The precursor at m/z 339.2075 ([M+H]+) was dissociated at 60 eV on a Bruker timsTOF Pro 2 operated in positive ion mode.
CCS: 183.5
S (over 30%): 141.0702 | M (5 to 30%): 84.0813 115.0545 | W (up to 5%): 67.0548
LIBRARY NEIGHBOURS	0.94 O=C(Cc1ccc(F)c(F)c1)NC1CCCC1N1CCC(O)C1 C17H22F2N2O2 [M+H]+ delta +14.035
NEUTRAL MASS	338.1994
FORMULA	C21H26N2O2
FRAGMENTS	141.0702 C11H9+; 84.0813 C5H10N+
SMILES	O=C(Cc1cccc2ccccc12)NC1CCCC1N1CCC(O)C1
